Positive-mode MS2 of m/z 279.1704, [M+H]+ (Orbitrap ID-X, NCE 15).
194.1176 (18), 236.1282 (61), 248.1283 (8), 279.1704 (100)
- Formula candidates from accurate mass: C15H22N2O3 (+0.3 ppm), C10H23ClN6O (+3.4 ppm), C9H23N6O2P (+4.0 ppm); 6 CHNOPSFCl formulas within 5 ppm
- Predicted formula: C15H22N2O3
- Annotate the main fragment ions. 248.1283 C14H18NO3+; 236.1282 C13H18NO3+; 194.1176 C11H16NO2+
- What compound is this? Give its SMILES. CNCCC(=O)N1CCc2cc(OC)c(OC)cc2C1
